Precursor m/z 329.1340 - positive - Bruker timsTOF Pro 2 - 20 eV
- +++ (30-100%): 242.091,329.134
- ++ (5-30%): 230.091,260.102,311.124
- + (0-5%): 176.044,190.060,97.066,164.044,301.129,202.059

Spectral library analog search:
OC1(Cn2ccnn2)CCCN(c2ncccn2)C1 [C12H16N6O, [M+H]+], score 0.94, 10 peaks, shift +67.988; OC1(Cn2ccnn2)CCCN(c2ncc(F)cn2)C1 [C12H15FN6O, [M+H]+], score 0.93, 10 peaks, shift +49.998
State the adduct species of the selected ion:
[M+H]+
Which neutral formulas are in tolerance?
C13H15F3N6O (+2.4 ppm), C12H20ClF3N4O (-3.2 ppm), C14H23ClF2O4 (+4.4 ppm), C11H21FN2O8 (-4.5 ppm), C8H18F2N8O2S (+7.8 ppm); 60 CHNOPSFCl formulas within 10 ppm
Determine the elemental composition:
C13H15F3N6O
Product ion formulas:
311.124 C13H14F3N6+; 260.102 C11H13F3N3O+; 242.091 C11H11F3N3+; 230.091 C10H11F3N3+; 190.060 C7H7F3N3+; 176.044 C6H5F3N3+
Give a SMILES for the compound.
N1(c2nccc(C(F)(F)F)n2)CCCC(O)(Cn2ccnn2)C1
Name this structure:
3-[(1H-1,2,3-triazol-1-yl)methyl]-1-[4-(trifluoromethyl)pyrimidin-2-yl]piperidin-3-ol
